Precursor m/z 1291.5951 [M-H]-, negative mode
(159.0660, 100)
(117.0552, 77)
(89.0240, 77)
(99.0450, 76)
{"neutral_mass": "1292.6037", "formula": "C61H96O29", "fragments": "159.0660 C7H11O4-, 117.0552 C5H9O3-, 99.0450 C5H7O2-, 89.0240 C3H5O3-", "class": "Terpene glycosides", "groups": "carboxylic acid; ester; alcohol; glycoside", "smiles": "CCC(C)(OC(C)=O)C(=O)OC1C(OC(C)=O)C2(CO)C(CC1(C)C)C1=CCC3C4(C)CCC(OC5OC(C(=O)O)C(O)C(OC6OCC(O)C(OC7OCC(O)C(O)C7O)C6O)C5OC5OC(CO)C(O)C(O)C5O)C(C)(C)C4CCC3(C)C1(C)C(O)C2O", "instrument": "Orbitrap ID-X", "collision_energy": "NCE 20/30/60 merged"}
